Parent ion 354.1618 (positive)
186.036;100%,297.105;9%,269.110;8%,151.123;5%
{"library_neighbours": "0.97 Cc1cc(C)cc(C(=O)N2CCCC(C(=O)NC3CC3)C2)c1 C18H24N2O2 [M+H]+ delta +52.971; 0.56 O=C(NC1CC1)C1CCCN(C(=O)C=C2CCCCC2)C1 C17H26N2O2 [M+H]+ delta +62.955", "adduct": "[M+H]+", "candidate_formulas": "C14H25ClF5NO (+0.1 ppm), C17H21F2N3O3 (-1.6 ppm), C23H19N3O (+4.8 ppm), C14H22F3N3O4 (-4.9 ppm); 30 CHNOPSFCl formulas within 5 ppm", "formula": "C17H21F2N3O3", "fragments": "297.105 C14H15F2N2O3+; 269.110 C13H15F2N2O2+; 186.036 C8H6F2NO2+", "smiles": "C1(NC(=O)C2CCCN(C(=O)c3cccnc3OCC(F)F)C2)CC1", "instrument": "Orbitrap ID-X", "collision_energy": "NCE 30%"}
